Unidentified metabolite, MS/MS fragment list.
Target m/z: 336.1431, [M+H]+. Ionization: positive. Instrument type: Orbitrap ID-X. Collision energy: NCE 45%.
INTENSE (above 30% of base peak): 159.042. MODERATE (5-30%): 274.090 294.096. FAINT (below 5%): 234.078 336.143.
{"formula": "C16H16F3N5", "smiles": "CC(C)n1cnc2c(NCc3cccc(C(F)(F)F)c3)ncnc21", "name": "Longdaysin"}
